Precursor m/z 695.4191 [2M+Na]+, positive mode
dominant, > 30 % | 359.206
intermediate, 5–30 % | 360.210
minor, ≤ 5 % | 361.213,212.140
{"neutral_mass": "336.2161", "formula": "C17H28N4O3", "precursor_ion": "C34H56N8NaO6+", "rdbe": "6", "name": "4-(5-tert-butyl-1,2-oxazole-3-carbonyl)-N,N,3,3-tetramethylpiperazine-1-carboxamide", "smiles": "CN(C)C(=O)N1CCN(C(=O)c2cc(C(C)(C)C)on2)C(C)(C)C1", "instrument": "Bruker timsTOF Pro 2", "collision_energy": "20/40/60 eV combined", "ccs": "257.6"}
